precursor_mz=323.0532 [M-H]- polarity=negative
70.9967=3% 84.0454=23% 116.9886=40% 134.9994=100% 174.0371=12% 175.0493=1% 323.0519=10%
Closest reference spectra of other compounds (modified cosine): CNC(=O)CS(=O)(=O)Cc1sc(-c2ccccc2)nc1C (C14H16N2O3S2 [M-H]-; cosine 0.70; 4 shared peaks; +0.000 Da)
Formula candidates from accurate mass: C12H10F2N6OS (0.0 ppm), C14H16N2O3S2 (+0.7 ppm), C14H19ClF2S2 (+6.2 ppm), C13H13ClN4O4 (-6.3 ppm), C17H9F5O (+9.6 ppm); 95 CHNOPSFCl formulas within 10 ppm
Write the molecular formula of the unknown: C14H16N2O3S2
Name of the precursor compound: 2-[(4-methyl-2-phenyl-1,3-thiazol-5-yl)methanesulfonyl]propanamide
Give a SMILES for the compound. Cc1nc(-c2ccccc2)sc1CS(=O)(=O)C(C)C(N)=O
Instrument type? Bruker timsTOF Pro 2
Which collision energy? 20/40 eV combined
CCS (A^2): 174.6
